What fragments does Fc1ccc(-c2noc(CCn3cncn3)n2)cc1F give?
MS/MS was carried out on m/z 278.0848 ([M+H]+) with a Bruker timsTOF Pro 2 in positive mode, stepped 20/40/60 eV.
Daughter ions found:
70.040 30
101.021 30
113.021 86
153.027 75
167.042 53
181.022 100
209.053 47
278.085 65
CCS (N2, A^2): 165.9
